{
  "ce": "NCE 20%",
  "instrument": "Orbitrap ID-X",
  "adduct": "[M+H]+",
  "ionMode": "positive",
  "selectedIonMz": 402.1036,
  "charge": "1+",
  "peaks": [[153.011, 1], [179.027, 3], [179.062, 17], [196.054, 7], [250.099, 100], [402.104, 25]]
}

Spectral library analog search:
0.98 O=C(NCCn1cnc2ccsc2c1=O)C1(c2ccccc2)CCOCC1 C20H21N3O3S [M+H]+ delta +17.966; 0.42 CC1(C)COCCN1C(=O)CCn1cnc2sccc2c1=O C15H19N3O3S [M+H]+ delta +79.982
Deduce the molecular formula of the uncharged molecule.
C20H20ClN3O2S
Identify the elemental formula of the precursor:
C20H21ClN3O2S+
Assign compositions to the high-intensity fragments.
250.099 C14H17ClNO+, 196.054 C8H10N3OS+, 179.062 C11H12Cl+, 179.027 C8H7N2OS+
Anyone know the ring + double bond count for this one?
12
Structure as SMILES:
O=C(NCCn1cnc2ccsc2c1=O)C1(c2ccc(Cl)cc2)CCCC1
